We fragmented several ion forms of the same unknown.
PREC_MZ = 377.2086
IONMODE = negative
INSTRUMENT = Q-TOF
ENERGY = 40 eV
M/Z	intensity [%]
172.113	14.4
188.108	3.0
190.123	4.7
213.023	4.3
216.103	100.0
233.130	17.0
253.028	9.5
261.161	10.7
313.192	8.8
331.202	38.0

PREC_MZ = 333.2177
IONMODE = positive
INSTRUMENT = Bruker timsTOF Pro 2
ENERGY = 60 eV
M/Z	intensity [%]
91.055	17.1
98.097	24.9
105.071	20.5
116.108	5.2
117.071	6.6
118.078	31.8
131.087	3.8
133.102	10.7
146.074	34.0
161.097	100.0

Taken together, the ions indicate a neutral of 332.2104 from 377.2086 as [M+HCOO]-, 332.2104 from 333.2177 as [M+H]+.
Formula: C19H28N2O3
Fragments: from the [M+HCOO]- precursor, 331.202 C19H27N2O3-; 261.161 C15H21N2O2-; 233.130 C13H17N2O2-; 216.103 C13H14NO2-; 172.113 C12H14N-
Smiles: CC1C(O)CCCN1C(=O)CNC(=O)c1ccc(C(C)(C)C)cc1
